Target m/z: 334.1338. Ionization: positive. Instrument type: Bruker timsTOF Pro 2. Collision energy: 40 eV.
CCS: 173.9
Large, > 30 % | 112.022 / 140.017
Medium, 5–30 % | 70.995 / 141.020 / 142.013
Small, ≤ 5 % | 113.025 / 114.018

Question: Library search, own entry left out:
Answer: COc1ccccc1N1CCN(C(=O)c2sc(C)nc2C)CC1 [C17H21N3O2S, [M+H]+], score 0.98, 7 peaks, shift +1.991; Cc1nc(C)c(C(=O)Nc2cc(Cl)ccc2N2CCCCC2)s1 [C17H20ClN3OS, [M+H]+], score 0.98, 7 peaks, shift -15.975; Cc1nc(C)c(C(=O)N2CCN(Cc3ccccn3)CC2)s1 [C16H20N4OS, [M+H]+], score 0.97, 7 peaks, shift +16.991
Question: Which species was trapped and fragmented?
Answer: [M+H]+
Question: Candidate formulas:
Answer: C13H13F2N9 (+1.0 ppm), C15H19N5O2S (+1.7 ppm), C12H20F5N3S (-9.9 ppm); 56 CHNOPSFCl formulas within 10 ppm
Question: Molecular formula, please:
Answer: C15H19N5O2S
Question: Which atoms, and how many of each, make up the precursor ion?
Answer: C15H20N5O2S+
Question: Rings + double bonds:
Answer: 9
Question: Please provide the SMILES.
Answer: COc1ccnc(N2CCN(C(=O)c3sc(C)nc3C)CC2)n1
Question: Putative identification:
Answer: 2-[4-(2,4-dimethyl-1,3-thiazole-5-carbonyl)piperazin-1-yl]-4-methoxypyrimidine
